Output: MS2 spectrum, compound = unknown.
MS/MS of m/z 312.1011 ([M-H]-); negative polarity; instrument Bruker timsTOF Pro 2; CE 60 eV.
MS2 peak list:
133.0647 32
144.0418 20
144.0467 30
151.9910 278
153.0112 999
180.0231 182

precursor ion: C15H19ClNO4-
formula: C15H20ClNO4
rdbe: 6
groups: carboxylic acid; tertiary amine; benzene ring; morpholine; aryl chloride
smiles: C(C)(C)Oc1ccc(CN2CCOCC2C(=O)O)cc1Cl
